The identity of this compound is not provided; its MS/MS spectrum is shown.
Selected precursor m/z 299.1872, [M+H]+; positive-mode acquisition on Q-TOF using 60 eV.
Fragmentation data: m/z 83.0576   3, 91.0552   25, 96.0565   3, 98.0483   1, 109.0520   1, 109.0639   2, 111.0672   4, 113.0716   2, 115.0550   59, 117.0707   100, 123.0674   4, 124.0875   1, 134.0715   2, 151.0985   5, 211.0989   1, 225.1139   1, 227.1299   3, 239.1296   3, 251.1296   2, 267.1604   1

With [M+H]+ as the ion type, we get M = 299.1872 - 1.0073 = 298.1799.
Elemental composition C17H22N4O (+1.9 ppm, RDBE 9), picked from 18 formulas within 10 ppm.
Top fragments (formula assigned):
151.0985 C7H11N4+, loss of C10H12O
123.0674 C5H7N4+, loss of C12H16O
117.0707 C9H9+, loss of C8H14N4O
115.0550 C9H7+, loss of C8H16N4O
91.0552 C7H7+, loss of C10H16N4O; benzyl/tropylium
Substructures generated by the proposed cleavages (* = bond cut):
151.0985 *c1nnc(N2CCC(*)C2)n1C
117.0707 *C1CCc2ccccc21
115.0550 *C1CCc2ccccc21
91.0552 *Cc1ccccc1*
It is 3-(2,3-dihydro-1H-inden-1-yl)-5-[(3S)-3-methoxypyrrolidin-1-yl]-4-methyl-4H-1,2,4-triazole, C17H22N4O; SMILES string COC1CCN(c2nnc(C3CCc4ccccc43)n2C)C1.
